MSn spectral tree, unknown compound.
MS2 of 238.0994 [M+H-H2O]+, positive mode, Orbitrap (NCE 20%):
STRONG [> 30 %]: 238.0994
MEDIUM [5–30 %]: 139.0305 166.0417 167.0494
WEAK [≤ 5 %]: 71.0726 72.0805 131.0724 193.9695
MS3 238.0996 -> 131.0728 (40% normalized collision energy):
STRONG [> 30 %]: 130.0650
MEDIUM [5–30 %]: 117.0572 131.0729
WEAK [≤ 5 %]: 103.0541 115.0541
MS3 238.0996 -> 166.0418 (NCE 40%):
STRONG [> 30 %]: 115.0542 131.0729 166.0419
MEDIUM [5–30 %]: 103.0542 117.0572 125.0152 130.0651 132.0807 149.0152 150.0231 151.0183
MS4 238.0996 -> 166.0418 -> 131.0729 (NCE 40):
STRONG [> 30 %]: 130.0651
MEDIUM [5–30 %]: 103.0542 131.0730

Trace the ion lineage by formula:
C13H17ClNO+ -(C4H8ClO)-> C9H9N+
C13H17ClNO+ -(C4H8O)-> C9H9ClN+ -(Cl)-> C9H9N+
1. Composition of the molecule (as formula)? C13H18ClNO2
2. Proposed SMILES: CC(NC(C)(C)CO)C(=O)c1cccc(Cl)c1
3. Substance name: hydroxybupropion
